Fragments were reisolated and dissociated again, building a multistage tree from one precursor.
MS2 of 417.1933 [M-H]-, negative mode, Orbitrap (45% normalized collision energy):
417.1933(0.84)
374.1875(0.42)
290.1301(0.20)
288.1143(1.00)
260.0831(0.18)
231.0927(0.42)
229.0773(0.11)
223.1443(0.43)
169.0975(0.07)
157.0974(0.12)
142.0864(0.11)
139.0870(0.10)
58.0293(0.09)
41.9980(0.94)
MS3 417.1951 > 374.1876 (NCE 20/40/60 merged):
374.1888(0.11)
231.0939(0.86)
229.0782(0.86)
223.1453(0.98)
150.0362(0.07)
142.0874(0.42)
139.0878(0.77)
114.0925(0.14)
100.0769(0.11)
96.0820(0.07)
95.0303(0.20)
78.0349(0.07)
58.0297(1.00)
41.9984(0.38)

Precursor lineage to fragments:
C21H26FN4O4- -(CHNO)-> C20H25FN3O3-
Which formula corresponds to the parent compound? C21H27FN4O4. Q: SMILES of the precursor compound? O=C(CN1CCC2(CC1)NC(=O)N(Cc1ccc(F)cc1)C2=O)NCC1CCCO1.
